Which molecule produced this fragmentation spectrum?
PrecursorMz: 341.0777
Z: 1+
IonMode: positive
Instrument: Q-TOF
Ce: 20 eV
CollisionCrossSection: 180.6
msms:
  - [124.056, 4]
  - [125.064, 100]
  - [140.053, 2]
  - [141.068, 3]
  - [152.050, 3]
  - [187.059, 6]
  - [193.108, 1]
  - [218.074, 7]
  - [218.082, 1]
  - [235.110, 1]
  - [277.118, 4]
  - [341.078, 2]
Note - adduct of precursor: [M+H]+
Formula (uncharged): C15H14F2N2O3S
Functional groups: amide, aniline nitrogen, sulfonamide, benzene ring, aryl fluoride
Structure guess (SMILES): CC(=O)Nc1cc(S(=O)(=O)Nc2ccc(F)c(C)c2)ccc1F
